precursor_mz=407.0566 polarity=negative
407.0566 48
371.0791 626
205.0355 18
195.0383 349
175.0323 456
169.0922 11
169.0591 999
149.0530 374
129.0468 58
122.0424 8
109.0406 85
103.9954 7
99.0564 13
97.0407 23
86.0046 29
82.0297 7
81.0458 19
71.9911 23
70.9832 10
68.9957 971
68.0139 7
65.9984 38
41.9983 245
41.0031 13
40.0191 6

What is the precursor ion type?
[M+Cl]-
What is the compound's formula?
C15H15F3N4O2S
Product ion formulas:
371.0791 C15H14F3N4O2S-, 169.0591 C5H8F3N2O-, 68.9957 CF3-
Hallmark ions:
41.9983 = cyanate
How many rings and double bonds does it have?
9
Groups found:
amide, urea, benzene ring, trifluoromethyl
Structure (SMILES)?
CC(NC(=O)Nc1csnc1-c1ccccc1)C(=O)NCC(F)(F)F
Instrument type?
Orbitrap ID-X, MSn scans merged into one pseudo-MS2
CE:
NCE 15/20/40/60 merged
